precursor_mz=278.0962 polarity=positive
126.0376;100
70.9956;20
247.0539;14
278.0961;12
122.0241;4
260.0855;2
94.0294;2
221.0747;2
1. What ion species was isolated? [M+H]+
2. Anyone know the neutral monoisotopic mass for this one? 277.0885
3. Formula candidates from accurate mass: C21H11N (-0.8 ppm), C13H15N3O2S (+1.5 ppm), C11H20NO3PS (-4.4 ppm), C6H18ClFN5O2P (+6.7 ppm), C15H13F2NO2 (-9.1 ppm); 30 CHNOPSFCl formulas within 10 ppm
4. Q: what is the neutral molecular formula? C13H15N3O2S
5. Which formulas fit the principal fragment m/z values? 247.0539 C12H11N2O2S+, 126.0376 C6H8NS+, 122.0241 C6H4NO2+
6. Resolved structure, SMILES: CCc1nc(CN(C)C(=O)c2cccnc2O)cs1
7. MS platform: Bruker timsTOF Pro 2
8. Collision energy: 20/40/60 eV combined
9. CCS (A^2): 158.8
